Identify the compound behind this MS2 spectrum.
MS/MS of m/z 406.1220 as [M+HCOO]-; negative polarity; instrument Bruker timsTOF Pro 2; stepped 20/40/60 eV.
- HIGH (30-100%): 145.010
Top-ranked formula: C18H17F2N3O3
Functional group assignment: urea, benzene ring, pyridine, pyrrolidine, aryl fluoride
2D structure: O=C(NCCc1ccncc1)N1CC2Oc3c(F)ccc(F)c3OC2C1
